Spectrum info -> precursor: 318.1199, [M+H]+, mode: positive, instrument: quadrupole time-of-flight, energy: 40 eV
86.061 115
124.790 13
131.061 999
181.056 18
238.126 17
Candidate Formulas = C14H15N5O4 (+0.7 ppm), C14H21ClFN3S (-0.8 ppm), C11H19ClF3N3O2 (+2.6 ppm); 47 CHNOPSFCl formulas within 10 ppm
Formula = C14H15N5O4
Rdbe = 10
Smiles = n1cn(-c2ccc(CC(=O)N3CCOCC3C(=O)O)cc2)nn1
